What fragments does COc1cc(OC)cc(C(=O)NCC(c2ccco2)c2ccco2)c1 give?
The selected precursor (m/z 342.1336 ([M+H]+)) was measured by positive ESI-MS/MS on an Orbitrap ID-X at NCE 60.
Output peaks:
large (> 30 %): [93.0333 [C6H5O+]; 139.0752 [C8H11O2+]; 155.0702; 165.0546 [C9H9O3+]]
medium (5–30 %): [105.0697 [C8H9+]; 122.0361 [C7H6O2+]; 124.0518 [C7H8O2+]; 161.0597 [C10H9O2+]]
